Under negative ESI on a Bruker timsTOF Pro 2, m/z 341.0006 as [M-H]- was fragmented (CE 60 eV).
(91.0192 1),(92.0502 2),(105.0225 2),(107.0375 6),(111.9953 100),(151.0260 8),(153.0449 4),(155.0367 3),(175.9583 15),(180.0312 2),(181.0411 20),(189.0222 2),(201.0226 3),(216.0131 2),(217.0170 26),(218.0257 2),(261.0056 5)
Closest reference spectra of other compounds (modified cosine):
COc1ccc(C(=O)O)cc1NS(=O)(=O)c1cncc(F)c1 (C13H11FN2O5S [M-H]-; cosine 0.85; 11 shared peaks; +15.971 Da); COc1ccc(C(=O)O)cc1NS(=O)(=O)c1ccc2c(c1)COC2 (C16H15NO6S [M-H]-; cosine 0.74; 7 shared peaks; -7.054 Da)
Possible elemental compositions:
C13H11ClN2O5S (+0.5 ppm), C11H8Cl2F4N4 (+4.9 ppm), C9H2ClF3N10 (-7.5 ppm); 138 CHNOPSFCl formulas within 10 ppm
MolecularFormula:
C13H11ClN2O5S
Formula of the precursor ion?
C13H10ClN2O5S-
Main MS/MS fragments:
175.9583 C5H3ClNO2S-, 111.9953 C5H3ClN-
Substructure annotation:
carboxylic acid, methoxy, aniline nitrogen, sulfonamide, benzene ring, pyridine, aryl chloride
What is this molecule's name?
3-(5-chloropyridine-3-sulfonamido)-4-methoxybenzoic acid
Which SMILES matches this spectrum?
COc1ccc(C(=O)O)cc1NS(=O)(=O)c1cncc(Cl)c1
